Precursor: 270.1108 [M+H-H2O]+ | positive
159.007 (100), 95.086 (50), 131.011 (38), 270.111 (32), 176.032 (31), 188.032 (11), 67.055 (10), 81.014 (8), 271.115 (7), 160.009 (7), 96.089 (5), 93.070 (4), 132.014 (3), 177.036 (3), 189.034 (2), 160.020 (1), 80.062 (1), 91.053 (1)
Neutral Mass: 287.1133
Formula: C14H16F3NO2
Smiles: O=C(NCC(O)C1CCCC1)c1cc(F)c(F)c(F)c1
Instrument: Bruker timsTOF Pro 2
Collision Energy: stepped 20/40/60 eV
Ccs: 157.1
